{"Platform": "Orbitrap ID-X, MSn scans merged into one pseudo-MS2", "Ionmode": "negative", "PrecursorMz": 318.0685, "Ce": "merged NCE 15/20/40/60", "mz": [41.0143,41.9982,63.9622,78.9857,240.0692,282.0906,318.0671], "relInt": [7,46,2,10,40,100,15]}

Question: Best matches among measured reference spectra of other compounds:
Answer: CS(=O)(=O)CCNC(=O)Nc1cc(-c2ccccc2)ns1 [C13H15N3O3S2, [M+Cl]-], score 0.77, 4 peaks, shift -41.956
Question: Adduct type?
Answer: [M+Cl]-
Question: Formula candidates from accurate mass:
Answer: C12H17N3O3S (+0.1 ppm), C10H11F2N7O (-0.8 ppm), C20H13NO (-2.2 ppm), C9H18FN3O4S (-3.9 ppm); 14 CHNOPSFCl formulas within 5 ppm
Question: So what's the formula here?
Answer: C12H17N3O3S
Question: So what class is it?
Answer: Monoterpenoids
Question: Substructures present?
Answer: sulfone; guanidine; benzene ring
Question: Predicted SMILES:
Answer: CC(C)c1ccc(C(=O)N=C(N)N)cc1S(C)(=O)=O
Question: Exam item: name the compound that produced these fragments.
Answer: N-carbamimidoyl-3-methylsulfonyl-4-propan-2-ylbenzamide
